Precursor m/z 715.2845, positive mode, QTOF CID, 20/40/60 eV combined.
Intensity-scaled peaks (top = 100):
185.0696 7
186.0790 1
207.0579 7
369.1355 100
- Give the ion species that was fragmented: [2M+Na]+
- Molecular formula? C17H22N4O2S
- Annotate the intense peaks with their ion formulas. 369.1355 C17H22N4NaO2S+
